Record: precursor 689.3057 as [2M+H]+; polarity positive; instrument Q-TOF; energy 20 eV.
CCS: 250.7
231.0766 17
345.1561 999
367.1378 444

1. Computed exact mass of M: 344.1485
2. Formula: C17H20N4O4
3. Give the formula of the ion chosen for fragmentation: C34H41N8O8+
4. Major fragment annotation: 345.1561 C17H21N4O4+
5. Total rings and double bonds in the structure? 10
6. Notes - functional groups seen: amide; lactam; benzene ring
7. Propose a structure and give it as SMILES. CCc1nc(COc2ccc(C(=O)NC3CCN(C)C3=O)cc2)no1
